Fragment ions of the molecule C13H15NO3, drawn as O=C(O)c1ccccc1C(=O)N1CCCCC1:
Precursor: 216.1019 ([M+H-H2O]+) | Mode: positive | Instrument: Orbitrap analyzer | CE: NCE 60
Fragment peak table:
peaks:
- x: 160.0393
  h: 999
  label: "C9H6NO2+"
- x: 133.0283
  h: 878
  label: "C8H5O2+"
- x: 105.0333
  h: 408
  label: "C7H5O+"
- x: 130.0286
  h: 328
  label: "C8H4NO+"
- x: 95.0489
  h: 242
  label: "C6H7O+"
- x: 41.0384
  h: 150
  label: "C3H5+"
- x: 77.0382
  h: 69
  label: "C6H5+"
- x: 132.0440
  h: 62
  label: "C8H6NO+"
